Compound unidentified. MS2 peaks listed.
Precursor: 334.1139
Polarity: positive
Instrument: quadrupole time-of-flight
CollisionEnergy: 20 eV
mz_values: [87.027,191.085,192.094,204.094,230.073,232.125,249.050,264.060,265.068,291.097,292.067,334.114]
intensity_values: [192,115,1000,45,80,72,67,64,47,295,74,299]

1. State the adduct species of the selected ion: [M+H]+
2. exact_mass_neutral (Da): 333.1060
3. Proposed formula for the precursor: C15H17FN5OS+
4. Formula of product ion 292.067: C12H11FN5OS+
5. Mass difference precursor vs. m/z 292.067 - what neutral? C3H6
6. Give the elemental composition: C15H16FN5OS
7. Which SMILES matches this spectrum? C=CCSCC(=O)Nc1cc(-n2nnnc2C2CC2)ccc1F
8. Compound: N-[5-(5-cyclopropyl-1H-1,2,3,4-tetrazol-1-yl)-2-fluorophenyl]-2-(prop-2-en-1-ylsulfanyl)acetamide
